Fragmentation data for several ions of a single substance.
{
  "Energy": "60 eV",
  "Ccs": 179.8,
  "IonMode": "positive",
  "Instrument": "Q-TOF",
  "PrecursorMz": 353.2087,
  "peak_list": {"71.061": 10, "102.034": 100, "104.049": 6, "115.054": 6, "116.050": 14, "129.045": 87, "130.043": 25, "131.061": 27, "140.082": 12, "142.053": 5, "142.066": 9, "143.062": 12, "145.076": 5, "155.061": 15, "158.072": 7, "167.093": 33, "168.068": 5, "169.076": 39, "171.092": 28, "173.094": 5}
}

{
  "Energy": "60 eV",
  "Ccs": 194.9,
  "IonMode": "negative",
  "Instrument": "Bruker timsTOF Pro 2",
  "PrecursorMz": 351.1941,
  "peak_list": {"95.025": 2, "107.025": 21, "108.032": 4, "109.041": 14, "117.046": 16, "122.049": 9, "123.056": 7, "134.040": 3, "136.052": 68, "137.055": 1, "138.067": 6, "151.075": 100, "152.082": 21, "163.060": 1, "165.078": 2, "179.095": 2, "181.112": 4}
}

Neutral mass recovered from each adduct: 352.2014 from 353.2087 as [M+H]+; 352.2014 from 351.1941 as [M-H]-.
- Anyone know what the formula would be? C19H24N6O
- Major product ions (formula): from the [M-H]- precursor, 136.052 C6H6N3O-, 123.056 C6H7N2O-, 117.046 C7H5N2-, 109.041 C5H5N2O-, 107.025 C5H3N2O-
- Assigned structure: N1(c2ccc(C#N)cc2)CCC(N(C)Cc2cc(=O)[nH]c(N(C)C)n2)C1
